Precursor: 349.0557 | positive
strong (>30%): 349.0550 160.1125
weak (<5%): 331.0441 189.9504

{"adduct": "[M+H]+", "formula": "C16H17BrN2O2", "fragments": "160.1125 C11H14N+", "rdbe": "9", "smiles": "O=C(NC(c1ccccn1)C1CCCC1)c1ccc(Br)o1", "instrument": "Bruker timsTOF Pro 2", "collision_energy": "20 eV", "ccs": "174.0"}
